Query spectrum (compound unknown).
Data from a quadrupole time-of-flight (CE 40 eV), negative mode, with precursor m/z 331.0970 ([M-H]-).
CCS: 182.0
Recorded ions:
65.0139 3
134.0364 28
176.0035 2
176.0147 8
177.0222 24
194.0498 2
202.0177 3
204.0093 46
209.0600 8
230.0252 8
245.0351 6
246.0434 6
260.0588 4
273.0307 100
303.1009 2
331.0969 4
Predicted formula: C16H17ClN4O2
Tentative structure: c1cc(-c2cc(C(=O)N3CCCNC(=O)C3C)[nH]n2)ccc1Cl
